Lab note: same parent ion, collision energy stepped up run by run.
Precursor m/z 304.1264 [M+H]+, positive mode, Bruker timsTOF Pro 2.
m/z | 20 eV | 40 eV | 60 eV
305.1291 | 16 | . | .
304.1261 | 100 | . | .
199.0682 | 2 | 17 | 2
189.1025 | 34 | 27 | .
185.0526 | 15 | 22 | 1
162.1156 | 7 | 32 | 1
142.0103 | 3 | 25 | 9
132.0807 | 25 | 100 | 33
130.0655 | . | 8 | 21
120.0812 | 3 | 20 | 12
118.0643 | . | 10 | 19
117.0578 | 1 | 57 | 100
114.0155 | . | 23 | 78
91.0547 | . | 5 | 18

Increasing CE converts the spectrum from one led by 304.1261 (C16H16F2N3O+) to one led by 117.0578 (C8H7N+).
1. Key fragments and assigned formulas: 199.0682 C9H9F2N2O+; 189.1025 C11H13N2O+; 185.0526 C8H7F2N2O+; 162.1156 C10H14N2+; 142.0103 C6H2F2NO+; 132.0807 C9H10N+; 130.0655 C9H8N+; 120.0812 C8H10N+
2. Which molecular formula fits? C16H15F2N3O
3. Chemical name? 1-(3,5-difluoropyridine-2-carbonyl)-4-methyl-2,3,4,5-tetrahydro-1H-1,4-benzodiazepine
4. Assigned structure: CN1CCN(C(=O)c2ncc(F)cc2F)c2ccccc2C1
